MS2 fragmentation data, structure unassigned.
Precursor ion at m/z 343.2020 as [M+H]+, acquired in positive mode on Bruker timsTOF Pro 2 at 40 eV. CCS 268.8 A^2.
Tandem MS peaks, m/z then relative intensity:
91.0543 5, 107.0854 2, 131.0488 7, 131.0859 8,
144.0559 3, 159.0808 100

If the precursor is [M+H]+, then M = 343.2020 - 1.0073 = 342.1947 Da.
Taking C20H26N2O3 from the 38 candidates at 10 ppm (+1.1 ppm error, RDBE 9).
Fragments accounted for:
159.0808 C11H11O+, loss of C9H16N2O2
131.0859 C10H11+, loss of C10H16N2O3
131.0488 C9H7O+, loss of C11H20N2O2
91.0543 C7H7+, loss of C13H20N2O3
Proposed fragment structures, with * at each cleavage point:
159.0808 *C(C)c1oc2ccccc2c1C
131.0488 *c1oc2ccccc2c1C
The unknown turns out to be 1-[(1S)-1-(3-methyl-1-benzofuran-2-yl)ethyl]-3-(octahydro-1-benzofuran-4-yl)urea; its formula is C20H26N2O3 and its SMILES is Cc1c(C(C)NC(=O)NC2CCCC3OCCC23)oc2ccccc12.
